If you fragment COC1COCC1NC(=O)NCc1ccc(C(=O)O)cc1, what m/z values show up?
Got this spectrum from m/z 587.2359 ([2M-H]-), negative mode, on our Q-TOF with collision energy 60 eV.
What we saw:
big peaks (over 30%): [249.124 293.115]
mid-size peaks (5 to 30%): [84.046 104.051 106.066 110.025 131.061 132.045 150.056 159.078 176.036]
small peaks (up to 5%): [82.029 108.033 199.087 204.090 217.097]
CCS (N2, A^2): 237.3
